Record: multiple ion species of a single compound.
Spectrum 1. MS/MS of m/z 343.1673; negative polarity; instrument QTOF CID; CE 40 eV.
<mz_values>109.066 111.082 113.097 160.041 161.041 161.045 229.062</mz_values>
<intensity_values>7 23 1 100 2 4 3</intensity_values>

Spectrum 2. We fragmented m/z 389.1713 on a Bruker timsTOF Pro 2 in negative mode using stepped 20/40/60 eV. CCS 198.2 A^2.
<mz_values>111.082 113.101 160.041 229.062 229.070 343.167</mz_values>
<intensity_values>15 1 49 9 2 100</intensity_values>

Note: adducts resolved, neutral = 344.1746 from 343.1673 as [M-H]-; 344.1731 from 389.1713 as [M+HCOO]-.
{"formula": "C19H24N2O4", "fragments": "from the [M+HCOO]- precursor, 343.167 C19H23N2O4-, 229.062 C12H9N2O3-, 160.041 C9H6NO2-, 111.082 C7H11O-", "smiles": "CC1CCCCC1OCCNC(=O)c1ccc2c(c1)C(=O)N(C)C2=O", "name": "2-methyl-N-{2-[(2-methylcyclohexyl)oxy]ethyl}-1,3-dioxo-2,3-dihydro-1H-isoindole-5-carboxamide"}
